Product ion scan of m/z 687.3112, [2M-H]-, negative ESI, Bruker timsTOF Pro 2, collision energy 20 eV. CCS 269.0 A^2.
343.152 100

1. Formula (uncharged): C16H20N6O3
2. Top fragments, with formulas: 343.152 C16H19N6O3-
